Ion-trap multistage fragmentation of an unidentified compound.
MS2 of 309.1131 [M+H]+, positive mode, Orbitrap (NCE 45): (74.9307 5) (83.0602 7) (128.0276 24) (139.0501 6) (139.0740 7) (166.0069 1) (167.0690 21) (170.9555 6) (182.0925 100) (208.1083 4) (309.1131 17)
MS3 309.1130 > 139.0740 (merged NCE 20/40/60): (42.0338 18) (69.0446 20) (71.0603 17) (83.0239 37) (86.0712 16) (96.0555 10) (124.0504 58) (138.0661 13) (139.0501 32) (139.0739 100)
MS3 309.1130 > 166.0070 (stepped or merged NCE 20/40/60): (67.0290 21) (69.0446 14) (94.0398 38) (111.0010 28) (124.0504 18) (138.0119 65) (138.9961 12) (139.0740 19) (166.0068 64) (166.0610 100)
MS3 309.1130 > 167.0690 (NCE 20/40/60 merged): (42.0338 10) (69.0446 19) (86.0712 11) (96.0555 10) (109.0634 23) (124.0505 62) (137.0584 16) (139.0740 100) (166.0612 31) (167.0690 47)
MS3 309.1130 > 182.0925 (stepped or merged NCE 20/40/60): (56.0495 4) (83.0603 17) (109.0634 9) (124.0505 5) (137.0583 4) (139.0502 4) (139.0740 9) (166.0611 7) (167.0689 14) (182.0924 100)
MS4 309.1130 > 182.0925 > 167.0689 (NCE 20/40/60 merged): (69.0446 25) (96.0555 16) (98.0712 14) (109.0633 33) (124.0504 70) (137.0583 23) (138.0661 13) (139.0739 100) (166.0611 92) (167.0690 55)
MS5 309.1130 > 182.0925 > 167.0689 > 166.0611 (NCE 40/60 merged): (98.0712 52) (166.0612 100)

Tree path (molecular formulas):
C12H17N6O2S+ -(C6H8N3OS)-> C6H9N3O+
C12H17N6O2S+ -(C5H8N3S)-> C7H9N3O2+
C12H17N6O2S+ -(C4H5N3S)-> C8H12N3O2+ -(CH3)-> C7H9N3O2+ -(H)-> C7H8N3O2+
Formula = C12H16N6O2S
Smiles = COc1cc(OC)nc(N2CCN(c3cnsn3)CC2)n1
